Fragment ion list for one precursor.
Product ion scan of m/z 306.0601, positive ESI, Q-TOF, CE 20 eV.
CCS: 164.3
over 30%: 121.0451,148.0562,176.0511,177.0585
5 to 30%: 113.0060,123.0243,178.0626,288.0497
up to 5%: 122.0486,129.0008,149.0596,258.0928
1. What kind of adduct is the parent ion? [M+H]+
2. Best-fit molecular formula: C15H12FNO3S
3. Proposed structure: Cc1occc1S(=O)Cc1coc(-c2ccc(F)cc2)n1
